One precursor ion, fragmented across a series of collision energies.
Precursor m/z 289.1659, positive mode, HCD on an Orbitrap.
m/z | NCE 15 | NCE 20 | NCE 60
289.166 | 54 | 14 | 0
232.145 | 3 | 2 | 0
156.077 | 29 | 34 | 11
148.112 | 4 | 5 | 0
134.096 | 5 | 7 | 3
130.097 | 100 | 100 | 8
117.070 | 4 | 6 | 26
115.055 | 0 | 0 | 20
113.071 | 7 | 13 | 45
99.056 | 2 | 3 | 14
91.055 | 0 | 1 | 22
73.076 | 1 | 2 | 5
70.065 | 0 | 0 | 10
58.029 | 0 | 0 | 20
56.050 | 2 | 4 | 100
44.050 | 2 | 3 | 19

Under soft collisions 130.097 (C5H12N3O+) leads; under hard collisions 56.050 (C3H6N+) leads.
1. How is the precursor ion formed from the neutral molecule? [M+H]+
2. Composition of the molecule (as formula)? C15H20N4O2
3. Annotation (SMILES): CNC(=O)NC1CN(C(=O)NC2CC2c2ccccc2)C1
